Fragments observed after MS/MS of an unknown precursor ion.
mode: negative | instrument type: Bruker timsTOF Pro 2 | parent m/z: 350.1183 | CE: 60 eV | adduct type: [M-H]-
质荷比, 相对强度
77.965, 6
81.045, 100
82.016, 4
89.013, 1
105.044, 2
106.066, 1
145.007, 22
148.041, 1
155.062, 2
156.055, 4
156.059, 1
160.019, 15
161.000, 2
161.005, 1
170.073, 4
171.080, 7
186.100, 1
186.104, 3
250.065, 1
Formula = C16H21N3O4S
Smiles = Cc1cccc(C(=O)OC(C)(C)C)c1NS(=O)(=O)c1ccnn1C
